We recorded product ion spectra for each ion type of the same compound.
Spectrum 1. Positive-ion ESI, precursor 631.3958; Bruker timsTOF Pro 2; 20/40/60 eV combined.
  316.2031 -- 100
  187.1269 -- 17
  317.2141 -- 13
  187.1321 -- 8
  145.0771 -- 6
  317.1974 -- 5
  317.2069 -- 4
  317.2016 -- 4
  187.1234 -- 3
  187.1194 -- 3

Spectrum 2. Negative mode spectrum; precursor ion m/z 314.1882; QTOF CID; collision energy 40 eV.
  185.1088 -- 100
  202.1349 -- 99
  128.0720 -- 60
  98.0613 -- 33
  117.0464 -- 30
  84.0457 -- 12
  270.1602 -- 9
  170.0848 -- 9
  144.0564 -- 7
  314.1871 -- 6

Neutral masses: 315.1943 from 631.3958 as [2M+H]+; 315.1955 from 314.1882 as [M-H]-.
{"formula": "C18H25N3O2", "fragments": "from the [M-H]- precursor, 202.1349 C12H16N3-, 185.1088 C12H13N2-, 128.0720 C6H10NO2-, 117.0464 C7H5N2-, 98.0613 C5H8NO-", "smiles": "CC(C)CC(NC(=O)C1COC(C)C1)c1nc2ccccc2[nH]1"}
